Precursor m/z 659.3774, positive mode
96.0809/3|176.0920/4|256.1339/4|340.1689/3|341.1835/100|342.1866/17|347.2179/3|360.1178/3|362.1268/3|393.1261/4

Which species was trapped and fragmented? [2M+Na]+
Formula: C18H26N2O3
SMILES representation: C(C)Oc1ccc(OCCN2CCCC2C(=O)NC2CC2)cc1
Which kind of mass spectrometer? Bruker timsTOF Pro 2
CE: 60 eV
Collision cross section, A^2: 255.2
